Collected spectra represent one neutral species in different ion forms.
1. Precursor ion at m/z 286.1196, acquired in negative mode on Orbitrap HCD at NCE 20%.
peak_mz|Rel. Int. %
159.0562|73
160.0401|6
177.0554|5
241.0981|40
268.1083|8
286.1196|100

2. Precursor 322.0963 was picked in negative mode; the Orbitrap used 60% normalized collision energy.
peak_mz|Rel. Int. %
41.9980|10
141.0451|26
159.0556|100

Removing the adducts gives 287.1269 from 286.1196 as [M-H]-, 287.1269 from 322.0963 as [M+Cl]-.
Formula	C15H17N3O3
Fragments	from the [M+Cl]- precursor, 159.0556 C9H7N2O-; 41.9980 CNO-
Smiles	NC(=O)C1(O)CCN(C(=O)c2cccc3cc[nH]c23)CC1
